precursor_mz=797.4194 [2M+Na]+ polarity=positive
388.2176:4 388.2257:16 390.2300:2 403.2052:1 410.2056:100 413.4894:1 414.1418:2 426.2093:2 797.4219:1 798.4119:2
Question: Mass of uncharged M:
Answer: 387.2158
Question: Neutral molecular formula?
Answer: C21H29N3O4
Question: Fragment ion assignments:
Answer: 410.2056 C21H29N3NaO4+
Question: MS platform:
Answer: Bruker timsTOF Pro 2
Question: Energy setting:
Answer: 20 eV
Question: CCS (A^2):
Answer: 272.9
